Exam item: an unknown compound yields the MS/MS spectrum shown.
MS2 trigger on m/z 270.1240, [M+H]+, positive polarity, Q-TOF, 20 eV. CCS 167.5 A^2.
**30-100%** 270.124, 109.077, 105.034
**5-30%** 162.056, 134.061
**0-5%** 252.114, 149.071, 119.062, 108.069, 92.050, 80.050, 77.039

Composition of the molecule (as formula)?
C15H15N3O2
Structure, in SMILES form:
O=C(CNC(=O)c1ccccc1)NCc1ccncc1
